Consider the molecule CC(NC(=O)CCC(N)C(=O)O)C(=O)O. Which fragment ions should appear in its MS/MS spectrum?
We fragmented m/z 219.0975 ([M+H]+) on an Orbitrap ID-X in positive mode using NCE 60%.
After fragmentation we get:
41.0385	5	C3H5+
44.0494	47	C2H6N+
56.0494	23	C3H6N+
70.0286	4	C3H4NO+
82.0649	5	C5H8N+
84.0442	100	C4H6NO+
85.0283	2	C4H5O2+
110.0600	3	C6H8NO+
156.0656	2	C7H10NO3+
